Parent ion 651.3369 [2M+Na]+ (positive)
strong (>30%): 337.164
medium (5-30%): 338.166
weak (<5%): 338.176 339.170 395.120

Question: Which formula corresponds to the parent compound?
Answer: C17H22N4O2
Question: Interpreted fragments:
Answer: 337.164 C17H22N4NaO2+
Question: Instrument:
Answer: Bruker timsTOF Pro 2
Question: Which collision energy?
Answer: 20 eV
Question: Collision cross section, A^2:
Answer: 247.3
